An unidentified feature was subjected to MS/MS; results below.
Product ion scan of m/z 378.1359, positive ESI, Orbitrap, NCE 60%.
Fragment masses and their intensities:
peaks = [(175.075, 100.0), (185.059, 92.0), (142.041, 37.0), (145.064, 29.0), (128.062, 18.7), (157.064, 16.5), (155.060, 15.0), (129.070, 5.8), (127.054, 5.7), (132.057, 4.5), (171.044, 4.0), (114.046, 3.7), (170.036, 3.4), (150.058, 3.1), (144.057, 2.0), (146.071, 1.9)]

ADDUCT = [M+H]+
FORMULA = C20H16FN5O2
GROUPS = amide, methoxy, benzene ring, aryl fluoride
SMILES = COc1ccc(C(=O)Nc2ccc(F)c(-n3nnnc3C)c2)c2ccccc12
